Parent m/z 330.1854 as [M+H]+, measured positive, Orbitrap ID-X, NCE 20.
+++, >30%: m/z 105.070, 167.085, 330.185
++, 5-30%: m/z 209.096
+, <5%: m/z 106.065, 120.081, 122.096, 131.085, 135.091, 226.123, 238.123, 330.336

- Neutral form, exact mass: 329.1780
- What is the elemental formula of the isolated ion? C23H24NO+
- Which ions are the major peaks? 209.096 C15H13O+, 167.085 C13H11+, 105.070 C8H9+
- Composition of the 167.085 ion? C13H11+
- Neutral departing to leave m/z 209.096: C8H11N
- Give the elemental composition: C23H23NO
- Index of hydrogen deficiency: 13
- Functional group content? amide; benzene ring
- SMILES: Cc1ccc(CNC(=O)CC(c2ccccc2)c2ccccc2)cc1
